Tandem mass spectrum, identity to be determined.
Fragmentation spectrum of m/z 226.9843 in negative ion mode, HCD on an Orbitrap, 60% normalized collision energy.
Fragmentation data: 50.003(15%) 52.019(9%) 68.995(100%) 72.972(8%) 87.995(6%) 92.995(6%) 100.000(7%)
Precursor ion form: [M-H]-
Give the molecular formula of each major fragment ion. 68.995 CF3-
The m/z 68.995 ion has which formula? CF3-
Proposed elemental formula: C6H4ClF3N2O2
Structure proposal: Cn1nc(C(=O)O)c(Cl)c1C(F)(F)F
